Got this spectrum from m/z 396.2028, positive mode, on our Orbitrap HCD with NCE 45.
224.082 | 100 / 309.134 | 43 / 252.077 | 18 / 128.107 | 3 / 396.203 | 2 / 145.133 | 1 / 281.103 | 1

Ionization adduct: [M+H]+
Formula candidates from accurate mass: C21H25N5O3 (-0.5 ppm), C20H33Cl2F2N (-0.7 ppm), C13H27ClFN9O2 (-1.3 ppm), C17H29F3N3O2P (+1.5 ppm), C15H26N9O2P (+2.1 ppm); 31 CHNOPSFCl formulas within 5 ppm
Empirical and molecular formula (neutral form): C21H25N5O3
Which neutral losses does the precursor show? C4H9NO (morpholine) to 309.134
Name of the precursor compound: N-[3-(MORPHOLIN-4-YL)PROPYL]-2-{2-OXO-3-PHENYL-1H,2H,3H-IMIDAZO[4,5-B]PYRIDIN-1-YL}ACETAMIDE
What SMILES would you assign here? O=C(Cn1c(=O)n(-c2ccccc2)c2ncccc21)NCCCN1CCOCC1
